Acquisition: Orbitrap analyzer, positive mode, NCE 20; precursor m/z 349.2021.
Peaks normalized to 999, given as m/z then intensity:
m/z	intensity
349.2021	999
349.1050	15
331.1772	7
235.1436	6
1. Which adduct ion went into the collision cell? [M+H]+
2. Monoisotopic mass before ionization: 348.1950
3. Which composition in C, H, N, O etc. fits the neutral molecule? C21H24N4O
